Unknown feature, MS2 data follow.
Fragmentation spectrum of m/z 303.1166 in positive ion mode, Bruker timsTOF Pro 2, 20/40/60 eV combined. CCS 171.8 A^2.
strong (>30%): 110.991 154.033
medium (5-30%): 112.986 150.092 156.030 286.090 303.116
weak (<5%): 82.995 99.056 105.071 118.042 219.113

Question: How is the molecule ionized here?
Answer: [M+H]+
Question: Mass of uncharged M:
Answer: 302.1089
Question: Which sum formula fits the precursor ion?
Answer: C16H19N2O2S+
Question: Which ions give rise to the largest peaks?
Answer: 286.090 C16H16NO2S+, 154.033 C7H8NOS+, 150.092 C9H12NO+, 118.042 C8H6O+, 110.991 C5H3OS+, 99.056 C4H7N2O+, 82.995 C4H3S+
Question: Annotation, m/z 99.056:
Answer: C4H7N2O+
Question: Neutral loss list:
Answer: H3N (ammonia) to 286.090
Question: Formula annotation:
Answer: C16H18N2O2S
Question: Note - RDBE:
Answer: 9
Question: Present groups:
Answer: amide; methoxy; secondary amine; benzene ring; piperazine; thiophene
Question: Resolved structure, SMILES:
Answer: COc1ccccc1C1CN(C(=O)c2cccs2)CCN1
